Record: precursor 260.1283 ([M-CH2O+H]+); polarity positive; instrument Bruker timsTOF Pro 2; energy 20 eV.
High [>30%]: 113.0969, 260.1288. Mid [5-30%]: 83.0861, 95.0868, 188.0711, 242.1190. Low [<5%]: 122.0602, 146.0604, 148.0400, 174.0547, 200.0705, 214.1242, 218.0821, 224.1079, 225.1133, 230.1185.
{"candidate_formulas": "C16H19NO4 (+0.6 ppm), C14H21F2NOS (+1.4 ppm), C14H16FN5O (-8.0 ppm), C14H18F3NO2 (+9.1 ppm); 22 CHNOPSFCl formulas within 10 ppm", "formula": "C16H19NO4", "neutral_losses": "H2O (water) to 242.1190", "smiles": "O=C(O)c1cccc(CC(=O)N2CCC3(CCOC3)C2)c1"}
